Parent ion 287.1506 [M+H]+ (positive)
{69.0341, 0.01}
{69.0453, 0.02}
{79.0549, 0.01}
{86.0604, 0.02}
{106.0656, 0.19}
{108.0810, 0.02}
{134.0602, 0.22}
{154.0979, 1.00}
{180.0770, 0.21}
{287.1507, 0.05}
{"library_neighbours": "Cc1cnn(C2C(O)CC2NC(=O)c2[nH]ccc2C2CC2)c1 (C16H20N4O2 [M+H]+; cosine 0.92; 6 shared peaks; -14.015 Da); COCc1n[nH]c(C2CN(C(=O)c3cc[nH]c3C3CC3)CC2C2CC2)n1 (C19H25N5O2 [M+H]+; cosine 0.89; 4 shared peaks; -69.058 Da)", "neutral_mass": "286.1430", "formula": "C15H18N4O2", "groups": "amide, alcohol, pyrazole", "smiles": "O=C(NC1CC(O)C1n1cccn1)c1[nH]ccc1C1CC1", "instrument": "Bruker timsTOF Pro 2", "collision_energy": "20 eV", "ccs": "164.4"}
